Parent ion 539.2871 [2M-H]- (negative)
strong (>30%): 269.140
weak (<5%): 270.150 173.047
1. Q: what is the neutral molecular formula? C15H18N4O
2. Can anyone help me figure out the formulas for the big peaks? 269.140 C15H17N4O-; 173.047 C8H5N4O-
3. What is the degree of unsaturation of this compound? 9
4. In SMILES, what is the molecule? O=C(c1cnc2[nH]cnc2c1)N1CCC1C1CCCC1
5. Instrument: Bruker timsTOF Pro 2
6. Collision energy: stepped 20/40/60 eV
7. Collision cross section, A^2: 233.6
